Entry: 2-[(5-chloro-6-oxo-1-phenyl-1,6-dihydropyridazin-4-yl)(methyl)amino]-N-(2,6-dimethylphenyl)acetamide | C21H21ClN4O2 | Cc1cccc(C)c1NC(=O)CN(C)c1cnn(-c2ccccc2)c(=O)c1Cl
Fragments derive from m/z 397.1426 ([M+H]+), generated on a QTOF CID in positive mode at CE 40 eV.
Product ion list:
77.0389 (200) 105.0449 (64) 106.0655 (55) 120.0811 (41) 134.0965 (51) 230.0927 (244) 234.0427 (22) 236.0546 (33) 248.0591 (999) 397.1426 (21)
Collision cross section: 194.8
